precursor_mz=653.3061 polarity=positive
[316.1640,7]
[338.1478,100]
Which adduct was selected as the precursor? [2M+Na]+. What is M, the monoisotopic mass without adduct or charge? 315.1583. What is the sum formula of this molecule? C17H21N3O3. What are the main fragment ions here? 338.1478 C17H21N3NaO3+. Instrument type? Bruker timsTOF Pro 2. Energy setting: 20/40/60 eV combined. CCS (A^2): 241.5.
